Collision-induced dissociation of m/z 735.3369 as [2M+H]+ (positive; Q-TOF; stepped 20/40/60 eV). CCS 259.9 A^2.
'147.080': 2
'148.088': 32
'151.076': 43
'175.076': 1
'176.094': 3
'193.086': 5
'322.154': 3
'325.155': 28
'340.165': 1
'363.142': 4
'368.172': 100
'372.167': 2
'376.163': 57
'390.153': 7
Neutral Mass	367.1644
Formula	C19H21N5O3
Groups	amide; methoxy; benzene ring
Smiles	COc1cc(CCC(=O)Nc2cccc(-n3nnnc3C)c2)ccc1OC
